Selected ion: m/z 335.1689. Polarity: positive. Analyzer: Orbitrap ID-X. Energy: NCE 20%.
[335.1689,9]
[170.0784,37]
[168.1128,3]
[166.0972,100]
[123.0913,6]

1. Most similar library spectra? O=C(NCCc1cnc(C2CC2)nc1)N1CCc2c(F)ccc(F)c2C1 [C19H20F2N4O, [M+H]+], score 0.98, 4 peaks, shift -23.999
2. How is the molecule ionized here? [M+H]+
3. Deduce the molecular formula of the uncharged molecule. C14H21F3N4O2
4. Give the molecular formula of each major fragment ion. 170.0784 C6H11F3NO+, 166.0972 C8H12N3O+, 123.0913 C7H11N2+
5. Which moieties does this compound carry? alcohol, urea, piperidine, pyrazole, trifluoromethyl
6. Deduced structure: N1(C(=O)NC(C)Cc2cc(C)[nH]n2)CCC(O)(C(F)(F)F)CC1
